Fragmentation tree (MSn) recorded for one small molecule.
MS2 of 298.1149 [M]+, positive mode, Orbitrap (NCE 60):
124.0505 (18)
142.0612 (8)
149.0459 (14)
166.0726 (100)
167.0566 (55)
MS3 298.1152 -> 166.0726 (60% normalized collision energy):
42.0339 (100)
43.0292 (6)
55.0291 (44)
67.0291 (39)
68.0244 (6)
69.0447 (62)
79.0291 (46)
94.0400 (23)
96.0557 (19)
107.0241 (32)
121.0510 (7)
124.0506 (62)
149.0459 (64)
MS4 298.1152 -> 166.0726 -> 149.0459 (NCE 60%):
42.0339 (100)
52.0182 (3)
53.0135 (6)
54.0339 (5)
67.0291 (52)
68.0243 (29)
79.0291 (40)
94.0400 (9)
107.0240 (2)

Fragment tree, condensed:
C11H16N5O5+ -(C5H8O4)-> C6H8N5O+ -(H3N)-> C6H5N4O+
FORMULA: C11H16N5O5+
SMILES: Cn1c[n+](C2OC(CO)C(O)C2O)c2[nH]c(N)nc(=O)c21
NAME: 2-amino-9-[(2R,3R,4S,5R)-3,4-dihydroxy-5-(hydroxymethyl)oxolan-2-yl]-7-methyl-6-oxo-1H-purin-7-ium-1-ide
